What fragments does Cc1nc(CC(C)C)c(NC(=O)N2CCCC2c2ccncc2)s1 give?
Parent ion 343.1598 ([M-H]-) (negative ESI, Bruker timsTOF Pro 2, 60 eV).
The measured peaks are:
168.0714 25 C8H12N2S-
167.0632 33 C8H11N2S-
147.0901 23 C9H11N2-
145.0779 255 C9H9N2-
143.0607 367 C9H7N2-
133.0765 29 C8H9N2-
125.0175 777 C5H5N2S-
119.0609 346 C7H7N2-
117.0465 84 C7H5N2-
104.0371 39 C6H4N2-
92.0496 313 C6H6N-
82.0675 38 C5H8N-
78.0340 999 C5H4N-
Ion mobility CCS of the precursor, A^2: 187.1
